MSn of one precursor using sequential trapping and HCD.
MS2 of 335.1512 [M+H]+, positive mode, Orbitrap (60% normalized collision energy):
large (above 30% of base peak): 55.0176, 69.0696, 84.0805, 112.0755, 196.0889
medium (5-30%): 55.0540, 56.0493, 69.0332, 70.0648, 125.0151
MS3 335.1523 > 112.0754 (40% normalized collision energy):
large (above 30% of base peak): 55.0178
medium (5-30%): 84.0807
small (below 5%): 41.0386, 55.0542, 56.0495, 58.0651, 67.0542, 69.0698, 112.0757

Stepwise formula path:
C18H24ClN2O2+ -(C12H14ClNO)-> C6H10NO+
FORMULA	C18H23ClN2O2
SMILES	CC1(C(=O)N2CCC(c3cccc(Cl)c3)CC2)CCC(=O)NC1
NAME	5-[4-(3-chlorophenyl)piperidine-1-carbonyl]-5-methylpiperidin-2-one
